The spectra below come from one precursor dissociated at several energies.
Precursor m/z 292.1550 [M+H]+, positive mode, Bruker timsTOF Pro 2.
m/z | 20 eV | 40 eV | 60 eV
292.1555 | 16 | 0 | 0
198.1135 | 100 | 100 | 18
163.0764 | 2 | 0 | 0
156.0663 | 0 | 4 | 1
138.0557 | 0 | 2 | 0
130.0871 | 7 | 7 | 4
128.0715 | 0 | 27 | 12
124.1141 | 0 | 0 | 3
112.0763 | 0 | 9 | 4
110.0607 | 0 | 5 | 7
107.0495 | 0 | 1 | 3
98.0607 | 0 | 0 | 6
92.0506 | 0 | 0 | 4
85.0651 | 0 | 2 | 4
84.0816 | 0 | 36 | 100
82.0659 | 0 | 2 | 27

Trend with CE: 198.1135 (C10H16NO3+) dominant early, 84.0816 (C5H10N+) dominant late.
fragments	198.1135 C10H16NO3+; 128.0715 C6H10NO2+; 84.0816 C5H10N+; 82.0659 C5H8N+
formula	C16H21NO4
smiles	CC1(C(=O)O)CCN(C(=O)CCCOc2ccccc2)C1
